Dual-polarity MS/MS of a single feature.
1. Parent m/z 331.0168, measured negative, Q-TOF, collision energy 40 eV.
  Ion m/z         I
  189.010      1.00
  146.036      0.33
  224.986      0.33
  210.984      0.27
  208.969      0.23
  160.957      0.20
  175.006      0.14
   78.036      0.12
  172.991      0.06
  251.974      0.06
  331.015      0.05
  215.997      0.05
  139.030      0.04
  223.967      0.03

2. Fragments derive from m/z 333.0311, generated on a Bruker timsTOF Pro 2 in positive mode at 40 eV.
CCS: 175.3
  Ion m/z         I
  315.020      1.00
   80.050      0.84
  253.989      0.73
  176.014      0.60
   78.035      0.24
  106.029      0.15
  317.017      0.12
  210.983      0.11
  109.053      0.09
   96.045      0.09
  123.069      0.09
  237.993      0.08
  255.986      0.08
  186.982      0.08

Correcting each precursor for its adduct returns 332.0241 from 331.0168 as [M-H]-; 332.0238 from 333.0311 as [M+H]+.
{"formula": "C15H10Cl2N4O", "fragments": "from the [M-H]- precursor, 210.984 C9H5Cl2N2-; 208.969 C9H3Cl2N2-; 175.006 C9H4ClN2-; 172.991 C9H2ClN2-; 78.036 C5H4N-", "smiles": "n1c(NC(=O)c2cccnc2)ccn1-c1ccc(Cl)cc1Cl"}
